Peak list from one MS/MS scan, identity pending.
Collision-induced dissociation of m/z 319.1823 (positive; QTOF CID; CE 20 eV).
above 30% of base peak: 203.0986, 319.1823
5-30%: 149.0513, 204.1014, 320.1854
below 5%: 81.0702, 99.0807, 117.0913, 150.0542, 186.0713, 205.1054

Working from [M+H]+: M = 319.1823 - 1.0073 = 318.1750 Da.
Candidate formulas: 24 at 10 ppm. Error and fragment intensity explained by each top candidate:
C19H27O2P +0.5 ppm, 78%
C18H23FN2O2 +2.1 ppm, 89%
C17H28ClFO2 -3.7 ppm, 78%
C11H20F2N8O +6.9 ppm, 82%
C13H26N4O3S +7.7 ppm, 79%
Scoring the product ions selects C18H23FN2O2 (mass error +2.1 ppm, RDBE 8).
Annotated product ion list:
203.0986 C12H12FN2+, loss of C6H12O2
149.0513 C8H6FN2+, loss of C10H18O2
Substructures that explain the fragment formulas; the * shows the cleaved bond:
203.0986 *C1CCN(c2ccc(F)cc2C#N)CC1
With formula C18H23FN2O2, the structure that explains the spectrum is N#Cc1cc(F)ccc1N1CCC(OCC2CCCCO2)CC1.
